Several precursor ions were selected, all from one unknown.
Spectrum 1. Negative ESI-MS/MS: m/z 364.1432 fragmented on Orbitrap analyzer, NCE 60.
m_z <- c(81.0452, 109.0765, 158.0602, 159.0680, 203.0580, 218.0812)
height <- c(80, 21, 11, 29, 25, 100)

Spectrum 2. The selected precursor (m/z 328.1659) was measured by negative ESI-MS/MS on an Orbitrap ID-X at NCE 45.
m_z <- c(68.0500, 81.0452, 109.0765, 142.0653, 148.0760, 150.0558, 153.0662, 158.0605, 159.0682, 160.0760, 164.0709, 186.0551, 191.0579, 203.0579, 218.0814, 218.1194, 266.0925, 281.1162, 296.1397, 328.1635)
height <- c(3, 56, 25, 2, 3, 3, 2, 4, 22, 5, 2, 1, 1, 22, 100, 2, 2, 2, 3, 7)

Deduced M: 329.1738 from 364.1432 as [M+Cl]-, 329.1732 from 328.1659 as [M-H]-.
Q: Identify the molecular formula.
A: C18H23N3O3
Q: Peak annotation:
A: from the [M-H]- precursor, 218.0814 C12H12NO3-; 203.0579 C11H9NO3-; 159.0682 C10H9NO-; 109.0765 C6H9N2-; 81.0452 C4H5N2-
Q: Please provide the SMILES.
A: CCn1cc(C2C(C(=O)OC)=C(C)NC3=C2C(=O)CCC3)c(C)n1
